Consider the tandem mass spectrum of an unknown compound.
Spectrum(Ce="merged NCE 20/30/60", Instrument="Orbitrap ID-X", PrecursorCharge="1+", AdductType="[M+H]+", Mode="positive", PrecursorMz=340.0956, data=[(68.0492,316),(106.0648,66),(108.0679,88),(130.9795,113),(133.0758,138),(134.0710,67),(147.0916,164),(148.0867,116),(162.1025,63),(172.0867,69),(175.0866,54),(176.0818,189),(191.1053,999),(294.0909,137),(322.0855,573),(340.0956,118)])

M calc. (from [M+H]+): 340.0956 - 1.0073 = 339.0883 Da
Candidates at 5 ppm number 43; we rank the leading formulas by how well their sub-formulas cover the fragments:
C14H17N3O5S -1.7 ppm, 100%
C13H15FN5O3P -3.9 ppm, 96%
C17H14ClN5O -1.1 ppm, 92%
C12H19F2N3O2S2 -1.0 ppm, 86%
C16H14N5O2P -0.6 ppm, 74%
C14H17N3O5S explains m/z 130.9795 as C4H3O3S+, a fragment for which C13H15FN5O3P has no subformula.
Assigned: C14H17N3O5S; ppm error -1.7; rings + double bonds 8.
Fragment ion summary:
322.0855 C14H16N3O4S+, loss of water (H2O)
191.1053 C10H13N3O+, loss of C4H5O4S
176.0818 C9H10N3O+, loss of C5H8O4S
147.0916 C9H11N2+, loss of C5H7NO5S
68.0492 C4H6N+, loss of C10H12N2O5S
Hence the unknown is Cn1cc(C(=O)O)c(C2CCCN(S(=O)(=O)c3ccoc3)C2)n1, corresponding to C14H17N3O5S.
